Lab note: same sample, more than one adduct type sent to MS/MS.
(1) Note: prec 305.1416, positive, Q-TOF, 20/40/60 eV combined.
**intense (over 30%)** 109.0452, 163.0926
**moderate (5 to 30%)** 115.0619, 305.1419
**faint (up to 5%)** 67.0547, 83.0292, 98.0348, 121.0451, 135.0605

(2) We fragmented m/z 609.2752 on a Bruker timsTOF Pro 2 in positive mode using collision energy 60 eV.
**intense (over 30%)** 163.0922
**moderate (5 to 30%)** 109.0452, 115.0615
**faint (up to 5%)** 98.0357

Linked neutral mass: 304.1343 from 305.1416 as [M+H]+; 304.1340 from 609.2752 as [2M+H]+
Which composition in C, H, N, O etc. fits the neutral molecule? C15H17FN4O2. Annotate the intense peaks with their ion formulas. from the [M+H]+ precursor, 163.0926 C11H12F+; 115.0619 C3H7N4O+; 109.0452 C7H6F+. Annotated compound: 1-(4-fluorophenyl)-N-[(5-oxo-4,5-dihydro-1H-1,2,4-triazol-3-yl)methyl]cyclopentane-1-carboxamide. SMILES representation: C(NC(=O)C1(c2ccc(F)cc2)CCCC1)c1n[nH]c(=O)[nH]1.
